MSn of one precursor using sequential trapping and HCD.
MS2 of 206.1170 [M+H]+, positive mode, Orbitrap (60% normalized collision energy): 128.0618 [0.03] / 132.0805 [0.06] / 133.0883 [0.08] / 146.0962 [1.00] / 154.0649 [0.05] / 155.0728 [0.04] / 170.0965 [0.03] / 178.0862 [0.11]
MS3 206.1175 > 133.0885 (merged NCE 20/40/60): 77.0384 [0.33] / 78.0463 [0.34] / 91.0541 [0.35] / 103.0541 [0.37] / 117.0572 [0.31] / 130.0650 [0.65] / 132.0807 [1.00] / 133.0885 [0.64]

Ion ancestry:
C12H16NO2+ -(C3H5O2)-> C9H11N+
Question: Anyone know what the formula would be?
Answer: C12H15NO2
Question: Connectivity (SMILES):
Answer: C1CCN(C)c2ccc(CC(=O)O)cc21
Question: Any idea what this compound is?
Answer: 2-(1-methyl-1,2,3,4-tetrahydroquinolin-6-yl)acetic acid
